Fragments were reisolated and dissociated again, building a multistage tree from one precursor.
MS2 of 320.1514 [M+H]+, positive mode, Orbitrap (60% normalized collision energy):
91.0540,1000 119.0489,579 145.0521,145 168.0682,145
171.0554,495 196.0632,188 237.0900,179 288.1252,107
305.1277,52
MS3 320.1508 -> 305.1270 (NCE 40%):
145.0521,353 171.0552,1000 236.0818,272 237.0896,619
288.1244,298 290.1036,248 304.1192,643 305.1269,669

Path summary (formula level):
C18H18N5O+ -(CH3)-> C17H15N5O+
- Proposed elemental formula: C18H17N5O
- Which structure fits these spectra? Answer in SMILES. COc1ccccc1-c1c(C)nn2c(-n3ccnc3)cc(C)nc12
